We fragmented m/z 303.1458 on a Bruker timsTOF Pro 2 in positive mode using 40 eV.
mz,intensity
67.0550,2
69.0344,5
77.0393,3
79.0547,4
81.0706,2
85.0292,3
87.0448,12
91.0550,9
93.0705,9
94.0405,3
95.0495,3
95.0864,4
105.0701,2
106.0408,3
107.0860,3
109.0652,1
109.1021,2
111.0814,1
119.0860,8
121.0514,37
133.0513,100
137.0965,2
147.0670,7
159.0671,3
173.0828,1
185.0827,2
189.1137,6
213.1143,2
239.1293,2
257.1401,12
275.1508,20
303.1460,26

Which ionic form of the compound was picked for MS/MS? [M+H]+. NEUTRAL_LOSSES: CO (carbon monoxide) to 275.1508; CH2O2 (formic acid (or H2O + CO)) to 257.1401. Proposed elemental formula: C15H18N4O3. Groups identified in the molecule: carboxylic acid; aniline nitrogen; nitrile; piperidine; pyrimidine. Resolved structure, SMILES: N#Cc1cncnc1N1CCC(C2CCC(C(=O)O)O2)CC1.
